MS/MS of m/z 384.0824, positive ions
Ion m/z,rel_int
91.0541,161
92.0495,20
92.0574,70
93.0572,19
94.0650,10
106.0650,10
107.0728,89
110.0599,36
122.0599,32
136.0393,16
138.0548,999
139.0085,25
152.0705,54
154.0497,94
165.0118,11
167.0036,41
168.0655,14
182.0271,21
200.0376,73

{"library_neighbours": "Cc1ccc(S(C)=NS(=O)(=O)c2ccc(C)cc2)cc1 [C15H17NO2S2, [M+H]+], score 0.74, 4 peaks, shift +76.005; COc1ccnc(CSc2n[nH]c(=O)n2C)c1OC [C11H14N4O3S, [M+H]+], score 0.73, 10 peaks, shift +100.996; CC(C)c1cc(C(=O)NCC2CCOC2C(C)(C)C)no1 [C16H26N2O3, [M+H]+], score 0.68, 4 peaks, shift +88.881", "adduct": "[M+H]+", "neutral_mass": "383.0751", "candidate_formulas": "C16H15F2N3O4S (0.0 ppm), C10H23ClNO10P (+0.8 ppm), C11H19ClFN7OS2 (-3.6 ppm), C16H18ClF4NOS (+4.6 ppm); 83 CHNOPSFCl formulas within 5 ppm", "formula": "C16H15F2N3O4S", "fragments": "200.0376 C8H10NO3S+; 138.0548 C7H8NO2+; 107.0728 C7H9N+", "class": "Benzimidazoles / Sulfinylbenzimidazoles", "groups": "methoxy, benzene ring, pyridine, imidazole", "smiles": "COc1ccnc(C[S+]([O-])c2nc3ccc(OC(F)F)cc3[nH]2)c1OC", "name": "pantoprazole", "instrument": "Orbitrap ID-X", "collision_energy": "NCE 60%"}
